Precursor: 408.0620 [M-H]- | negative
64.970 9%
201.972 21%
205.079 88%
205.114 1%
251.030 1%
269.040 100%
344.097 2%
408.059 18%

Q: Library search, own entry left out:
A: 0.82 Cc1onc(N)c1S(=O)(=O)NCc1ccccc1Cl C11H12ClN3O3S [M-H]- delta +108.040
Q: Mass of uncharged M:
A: 409.0685
Q: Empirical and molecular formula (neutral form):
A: C18H20ClN3O2S2
Q: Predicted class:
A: Benzenoids > Benzene and substituted derivatives > Halobenzenes
Q: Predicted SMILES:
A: Cc1[nH]nc(-c2c(C)sc(C)c2S(=O)(=O)NCc2ccc(Cl)cc2)c1C
Q: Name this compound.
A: N-[(4-CHLOROPHENYL)METHYL]-4-(3,4-DIMETHYL-1H-PYRAZOL-5-YL)-2,5-DIMETHYLTHIOPHENE-3-SULFONAMIDE
Q: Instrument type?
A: Orbitrap ID-X
Q: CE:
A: 20% (normalized)
